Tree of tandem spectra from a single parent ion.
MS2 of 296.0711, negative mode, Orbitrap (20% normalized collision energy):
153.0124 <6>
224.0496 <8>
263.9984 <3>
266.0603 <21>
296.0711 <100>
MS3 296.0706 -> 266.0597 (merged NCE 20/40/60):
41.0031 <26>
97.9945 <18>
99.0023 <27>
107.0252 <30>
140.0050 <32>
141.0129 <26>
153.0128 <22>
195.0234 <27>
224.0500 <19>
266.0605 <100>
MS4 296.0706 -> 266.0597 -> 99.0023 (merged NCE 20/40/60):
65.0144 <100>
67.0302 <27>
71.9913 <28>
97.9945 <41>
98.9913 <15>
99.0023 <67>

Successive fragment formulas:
C12H14N3O4S- -(CH2O)-> C11H12N3O3S- -(C8H9NO3)-> C3H3N2S-
1. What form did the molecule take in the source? [M-H]-
2. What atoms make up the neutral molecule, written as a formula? C12H15N3O4S
3. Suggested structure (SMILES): O=C(C)N1CC(C(=O)Nc2ncc(C3(O)COC3)s2)C1
